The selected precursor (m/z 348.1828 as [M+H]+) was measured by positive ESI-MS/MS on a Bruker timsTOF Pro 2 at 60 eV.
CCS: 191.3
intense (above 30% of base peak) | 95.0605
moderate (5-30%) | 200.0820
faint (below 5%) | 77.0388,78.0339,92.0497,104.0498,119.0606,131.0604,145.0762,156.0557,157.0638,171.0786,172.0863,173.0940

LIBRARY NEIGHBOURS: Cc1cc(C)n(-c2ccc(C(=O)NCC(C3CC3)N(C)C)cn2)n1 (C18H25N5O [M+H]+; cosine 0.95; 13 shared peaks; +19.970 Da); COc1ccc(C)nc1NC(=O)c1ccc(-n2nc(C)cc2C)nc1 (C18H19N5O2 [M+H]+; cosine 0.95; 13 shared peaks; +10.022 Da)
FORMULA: C20H21N5O
FRAGMENTS: 200.0820 C11H10N3O+; 131.0604 C8H7N2+; 95.0605 C5H7N2+
SMILES: Cc1cc(C)n(-c2ccc(C(=O)N(Cc3ccccn3)C3CC3)cn2)n1
